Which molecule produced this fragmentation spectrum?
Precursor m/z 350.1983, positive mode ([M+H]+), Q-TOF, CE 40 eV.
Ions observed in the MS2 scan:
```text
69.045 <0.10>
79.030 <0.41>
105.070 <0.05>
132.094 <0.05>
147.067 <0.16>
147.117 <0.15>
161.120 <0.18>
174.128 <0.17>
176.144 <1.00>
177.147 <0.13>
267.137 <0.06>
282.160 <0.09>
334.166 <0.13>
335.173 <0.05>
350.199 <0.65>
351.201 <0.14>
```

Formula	C20H23N5O
Smiles	CN(Cc1ccc(C(C)(C)C)cc1)C(=O)c1ccc(-n2ccnc2)nn1
Name	N-[(4-tert-butylphenyl)methyl]-6-(1H-imidazol-1-yl)-N-methylpyridazine-3-carboxamide
